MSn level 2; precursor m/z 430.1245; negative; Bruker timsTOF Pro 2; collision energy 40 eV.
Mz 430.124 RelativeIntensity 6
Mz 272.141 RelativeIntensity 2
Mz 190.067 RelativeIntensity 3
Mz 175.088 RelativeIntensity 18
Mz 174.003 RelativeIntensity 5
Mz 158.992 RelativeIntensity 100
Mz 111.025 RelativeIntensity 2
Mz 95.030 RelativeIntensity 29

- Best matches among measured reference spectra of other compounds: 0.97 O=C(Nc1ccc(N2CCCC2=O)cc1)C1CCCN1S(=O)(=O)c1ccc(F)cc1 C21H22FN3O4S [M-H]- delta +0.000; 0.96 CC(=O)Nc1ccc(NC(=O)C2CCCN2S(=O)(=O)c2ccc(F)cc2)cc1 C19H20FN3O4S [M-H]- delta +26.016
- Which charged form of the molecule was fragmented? [M-H]-
- State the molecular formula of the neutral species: C21H22FN3O4S
- Main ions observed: 175.088 C10H11N2O-, 174.003 C6H5FNO2S-, 158.992 C6H4FO2S-, 95.030 C6H4F-
- Any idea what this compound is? 1-(4-fluorobenzenesulfonyl)-N-[3-(2-oxopyrrolidin-1-yl)phenyl]pyrrolidine-2-carboxamide
- Structure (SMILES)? O=C(Nc1cccc(N2CCCC2=O)c1)C1CCCN1S(=O)(=O)c1ccc(F)cc1
